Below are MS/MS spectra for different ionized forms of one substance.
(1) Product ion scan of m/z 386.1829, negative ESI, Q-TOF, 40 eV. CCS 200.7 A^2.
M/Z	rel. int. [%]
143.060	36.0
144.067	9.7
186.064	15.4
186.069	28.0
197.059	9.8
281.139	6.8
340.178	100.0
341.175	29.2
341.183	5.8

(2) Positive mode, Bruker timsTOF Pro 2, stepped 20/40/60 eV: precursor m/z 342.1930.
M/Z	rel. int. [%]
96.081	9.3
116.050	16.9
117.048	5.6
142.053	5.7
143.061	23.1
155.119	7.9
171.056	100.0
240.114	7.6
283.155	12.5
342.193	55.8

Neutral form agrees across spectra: 341.1847 from 386.1829 as [M+HCOO]-; 341.1857 from 342.1930 as [M+H]+.
{"formula": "C18H23N5O2", "fragments": "from the [M+HCOO]- precursor, 340.178 C18H22N5O2-; 281.139 C16H17N4O-; 186.069 C10H8N3O-; 143.060 C9H7N2-", "smiles": "c1cc(C(=O)NC2CCN(CC(=O)NC)CC2)ccc1-n1cccn1"}
